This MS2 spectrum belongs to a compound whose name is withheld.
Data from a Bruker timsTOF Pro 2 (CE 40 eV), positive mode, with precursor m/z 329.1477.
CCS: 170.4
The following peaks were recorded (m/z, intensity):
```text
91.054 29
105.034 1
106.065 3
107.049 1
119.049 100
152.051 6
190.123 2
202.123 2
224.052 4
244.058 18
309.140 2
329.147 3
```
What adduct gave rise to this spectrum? [M+H]+
Composition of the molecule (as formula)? C16H19F3N2O2
SMILES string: O=C(CC(F)(F)F)NCc1cccc(C(=O)N2CCCCC2)c1
